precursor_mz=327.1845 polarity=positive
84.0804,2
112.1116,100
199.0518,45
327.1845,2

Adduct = [M+H]+
Candidate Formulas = C15H26N4O2S (-1.3 ppm), C16H32Cl2O2 (-2.2 ppm), C17H27ClN2O2 (+3.4 ppm), C12H27FN4O3S (-4.8 ppm); 14 CHNOPSFCl formulas within 5 ppm
Formula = C17H27ClN2O2
Smiles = CCOc1cc(CNCC2CCCN2CC)cc(Cl)c1OC
Instrument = Orbitrap ID-X
Collision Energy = 30% (normalized)
